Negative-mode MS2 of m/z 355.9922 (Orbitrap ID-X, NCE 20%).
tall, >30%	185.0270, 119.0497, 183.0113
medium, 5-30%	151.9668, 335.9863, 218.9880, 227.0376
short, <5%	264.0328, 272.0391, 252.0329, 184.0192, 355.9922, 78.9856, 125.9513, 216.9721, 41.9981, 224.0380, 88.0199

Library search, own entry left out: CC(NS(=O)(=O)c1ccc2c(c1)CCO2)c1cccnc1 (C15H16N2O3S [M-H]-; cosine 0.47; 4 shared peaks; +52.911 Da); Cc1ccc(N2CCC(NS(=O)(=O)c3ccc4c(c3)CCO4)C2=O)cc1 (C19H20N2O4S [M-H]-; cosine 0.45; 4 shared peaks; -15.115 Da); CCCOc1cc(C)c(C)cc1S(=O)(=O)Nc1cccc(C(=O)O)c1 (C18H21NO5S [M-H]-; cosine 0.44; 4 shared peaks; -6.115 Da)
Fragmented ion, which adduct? [M-H]-
Which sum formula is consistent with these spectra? C12H14Cl2FNO4S
Main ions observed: 185.0270 C8H9O3S-, 183.0113 C8H7O3S-, 151.9668 C4H4Cl2NO-
Product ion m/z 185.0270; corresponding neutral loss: C4H4Cl2FNO
Which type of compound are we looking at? Benzenesulfonyl compounds
Exam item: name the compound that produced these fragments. Florfenicol
Can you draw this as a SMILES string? CS(=O)(=O)c1ccc(C(O)C(CF)NC(=O)C(Cl)Cl)cc1
